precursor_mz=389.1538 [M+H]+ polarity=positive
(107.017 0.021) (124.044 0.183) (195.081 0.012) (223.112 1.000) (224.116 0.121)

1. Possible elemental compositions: C13H30ClN4O3PS (+0.1 ppm), C13H24N8O2S2 (+0.4 ppm), C17H25FN2O5S (-0.8 ppm), C20H24N2O4S (+2.2 ppm), C18H21FN6OS (-4.2 ppm); 125 CHNOPSFCl formulas within 10 ppm
2. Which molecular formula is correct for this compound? C20H24N2O4S
3. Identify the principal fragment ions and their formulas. 223.112 C16H15O+, 124.044 C3H10NO2S+
4. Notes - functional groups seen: sulfone; urea; benzene ring
5. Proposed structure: CC1Cc2cc(-c3ccc(CNC(=O)NCCS(C)(=O)=O)cc3)ccc2O1
6. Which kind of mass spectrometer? Bruker timsTOF Pro 2
7. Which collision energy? 40 eV
8. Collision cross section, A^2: 199.3
